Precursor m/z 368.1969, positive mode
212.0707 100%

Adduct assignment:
[M+H]+
Candidate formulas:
C21H25N3O3 (+0.1 ppm), C13H26F5N3O3 (+0.5 ppm), C16H25F4N3O2 (+3.6 ppm), C11H26FN9O2S (-4.9 ppm); 25 CHNOPSFCl formulas within 5 ppm
Formula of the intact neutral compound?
C21H25N3O3
Write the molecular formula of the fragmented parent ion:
C21H26N3O3+
Top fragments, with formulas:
212.0707 C13H10NO2+
Present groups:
amide, methoxy, benzene ring, pyridine, piperidine
Give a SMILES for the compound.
COc1ccc(C(=O)N2CCC(N(C)C(C)=O)CC2)cc1-c1ccccn1
Any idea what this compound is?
N-{1-[4-methoxy-3-(pyridin-2-yl)benzoyl]piperidin-4-yl}-N-methylacetamide
Instrument:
Orbitrap ID-X
Which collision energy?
NCE 30%
